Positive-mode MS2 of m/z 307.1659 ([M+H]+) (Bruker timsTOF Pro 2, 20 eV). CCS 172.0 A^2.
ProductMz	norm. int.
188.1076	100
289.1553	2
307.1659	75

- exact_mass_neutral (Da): 306.1580
- Which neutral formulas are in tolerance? C13H23FN2O5 (-1.6 ppm), C16H22N2O4 (+2.2 ppm), C7H21F3N8S (+7.9 ppm), C16H23ClN4 (-8.2 ppm); 24 CHNOPSFCl formulas within 10 ppm
- Which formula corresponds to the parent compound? C16H22N2O4
- Determine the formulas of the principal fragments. 188.1076 C12H14NO+
- Structure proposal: CC(O)(CNC(=O)c1ccccc1N1CCCCC1)C(=O)O
